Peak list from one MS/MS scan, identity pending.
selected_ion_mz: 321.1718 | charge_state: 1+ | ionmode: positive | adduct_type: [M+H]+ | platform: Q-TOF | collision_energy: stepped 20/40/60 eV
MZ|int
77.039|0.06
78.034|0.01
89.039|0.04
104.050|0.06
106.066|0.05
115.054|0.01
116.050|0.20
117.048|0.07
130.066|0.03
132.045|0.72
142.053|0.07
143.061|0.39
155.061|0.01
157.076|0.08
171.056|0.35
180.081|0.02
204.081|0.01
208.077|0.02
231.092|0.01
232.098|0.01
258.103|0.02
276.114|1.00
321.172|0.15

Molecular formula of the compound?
C19H20N4O
Assigned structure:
CCNCc1ccccc1NC(=O)c1cccc(-n2cccn2)c1
